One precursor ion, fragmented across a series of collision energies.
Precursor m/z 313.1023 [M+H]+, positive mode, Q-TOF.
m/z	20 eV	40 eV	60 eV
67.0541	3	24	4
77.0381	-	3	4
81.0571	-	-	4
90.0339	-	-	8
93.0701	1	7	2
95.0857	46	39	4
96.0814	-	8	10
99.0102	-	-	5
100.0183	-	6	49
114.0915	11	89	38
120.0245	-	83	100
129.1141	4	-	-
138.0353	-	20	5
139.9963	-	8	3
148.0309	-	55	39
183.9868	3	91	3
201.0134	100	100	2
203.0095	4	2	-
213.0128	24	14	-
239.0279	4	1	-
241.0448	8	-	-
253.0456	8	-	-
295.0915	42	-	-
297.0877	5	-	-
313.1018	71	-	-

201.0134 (C7H6FN2O2S+) is most intense at low collision energy but is overtaken by 120.0245 (C7H3FN+) at high collision energy.
Write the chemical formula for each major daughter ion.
295.0915 C14H16FN2O2S+, 213.0128 C8H6FN2O2S+, 201.0134 C7H6FN2O2S+, 183.9868 C7H3FNO2S+, 120.0245 C7H3FN+, 114.0915 C6H12NO+, 100.0183 C7H2N+, 95.0857 C7H11+
Proposed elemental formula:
C14H17FN2O3S
What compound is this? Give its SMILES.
CC1CCC(CO)CN1S(=O)(=O)c1cccc(F)c1C#N
